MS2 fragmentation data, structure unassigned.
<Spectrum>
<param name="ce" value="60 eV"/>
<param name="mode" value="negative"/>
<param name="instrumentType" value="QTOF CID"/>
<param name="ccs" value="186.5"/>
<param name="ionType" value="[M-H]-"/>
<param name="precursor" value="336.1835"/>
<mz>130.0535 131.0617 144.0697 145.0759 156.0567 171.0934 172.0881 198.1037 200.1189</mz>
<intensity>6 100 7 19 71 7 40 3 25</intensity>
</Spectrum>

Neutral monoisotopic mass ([M-H]-): 336.1835 + 1.0073 = 337.1908 Da
Neutral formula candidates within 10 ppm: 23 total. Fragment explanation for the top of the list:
C19H23N5O +1.5 ppm, 93%
C16H24FN5O2 -1.9 ppm, 93%
C17H28N3O2P -3.4 ppm, 93%
Rather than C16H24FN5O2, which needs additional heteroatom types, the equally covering C19H23N5O is selected (+1.5 ppm, RDBE 11).
Explaining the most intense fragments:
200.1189 C12H14N3-, loss of C7H8N2O
172.0881 C10H10N3-, loss of C9H12N2O
156.0567 C9H6N3-, loss of C10H16N2O
145.0759 C9H9N2-, loss of C10H13N3O
131.0617 C8H7N2-, loss of C11H15N3O
Pieces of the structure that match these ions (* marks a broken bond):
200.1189 *N1CCCC1c1nc2cc(C)ccc2[nH]1
145.0759 *C(*)c1nc2cc(C)ccc2[nH]1
131.0617 *c1nc2cc(C)ccc2[nH]1
Pretty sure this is 2-(3,5-dimethyl-1H-pyrazol-4-yl)-1-[2-(5-methyl-1H-1,3-benzodiazol-2-yl)pyrrolidin-1-yl]ethan-1-one, C19H23N5O, SMILES [nH]1nc(C)c(CC(=O)N2CCCC2c2nc3cc(C)ccc3[nH]2)c1C.
